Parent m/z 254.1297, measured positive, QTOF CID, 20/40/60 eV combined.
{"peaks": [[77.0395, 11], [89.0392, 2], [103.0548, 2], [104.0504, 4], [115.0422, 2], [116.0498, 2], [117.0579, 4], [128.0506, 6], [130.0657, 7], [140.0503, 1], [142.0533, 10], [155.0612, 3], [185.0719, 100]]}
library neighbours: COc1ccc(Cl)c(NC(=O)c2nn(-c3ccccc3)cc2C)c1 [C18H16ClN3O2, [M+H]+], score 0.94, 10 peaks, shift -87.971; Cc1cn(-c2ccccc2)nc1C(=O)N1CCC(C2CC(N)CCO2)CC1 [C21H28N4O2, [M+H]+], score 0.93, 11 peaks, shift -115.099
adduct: [M+H]+
candidate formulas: C7H17ClFN7 (+2.5 ppm), C15H15N3O (+3.6 ppm), C10H21FNO3P (-7.4 ppm), C10H15F4N3 (+8.7 ppm), C8H12FN9 (+9.7 ppm); 12 CHNOPSFCl formulas within 10 ppm
formula: C15H15N3O
diagnostic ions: 77.0395 = phenyl
smiles: C#CCN(C)C(=O)c1nn(-c2ccccc2)cc1C
